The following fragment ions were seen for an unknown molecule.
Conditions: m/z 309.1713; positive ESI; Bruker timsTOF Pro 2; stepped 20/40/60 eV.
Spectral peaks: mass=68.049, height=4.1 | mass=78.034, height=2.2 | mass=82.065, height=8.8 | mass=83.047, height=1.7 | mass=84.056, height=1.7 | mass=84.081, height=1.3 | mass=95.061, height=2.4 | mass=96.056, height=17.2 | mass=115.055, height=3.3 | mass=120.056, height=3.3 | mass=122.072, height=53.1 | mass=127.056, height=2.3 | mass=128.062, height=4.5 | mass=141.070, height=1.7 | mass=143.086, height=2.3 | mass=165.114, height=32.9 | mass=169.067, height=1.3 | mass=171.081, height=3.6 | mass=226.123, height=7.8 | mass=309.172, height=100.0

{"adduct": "[M+H]+", "formula": "C18H20N4O", "smiles": "c1ccc2cc(OCCNC3CCc4ncnn4C3)ccc2c1"}
